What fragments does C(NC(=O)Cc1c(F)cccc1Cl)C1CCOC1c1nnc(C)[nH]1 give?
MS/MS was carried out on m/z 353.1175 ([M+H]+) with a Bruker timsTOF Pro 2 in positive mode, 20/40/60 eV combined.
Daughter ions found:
**Strong [> 30 %]** 136.0878; 154.0985; 166.0984; 353.1177 [C16H19ClFN4O2+]
**Medium [5–30 %]** 138.1037; 143.0068 [C7H5ClF+]; 148.0878; 183.1250
**Weak [≤ 5 %]** 78.0343 [C5H4N+]; 83.0496 [C5H7O+]; 95.0609; 96.0564; 124.0877; 135.0794; 165.1144; 335.1072 [C16H17ClFN4O+]
Ion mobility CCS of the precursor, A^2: 178.3
